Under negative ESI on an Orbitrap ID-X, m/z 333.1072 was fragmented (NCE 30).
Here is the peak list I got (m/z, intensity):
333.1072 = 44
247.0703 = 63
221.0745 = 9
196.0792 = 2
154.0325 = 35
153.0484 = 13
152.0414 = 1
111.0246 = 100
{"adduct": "[M-H]-", "formula": "C17H19FN2O2S", "name": "2-(4-fluorophenoxy)-N-(4,5,6,7-tetrahydro-1,3-benzothiazol-2-yl)butanamide", "smiles": "c1cc(F)ccc1OC(CC)C(=O)Nc1nc2c(s1)CCCC2"}
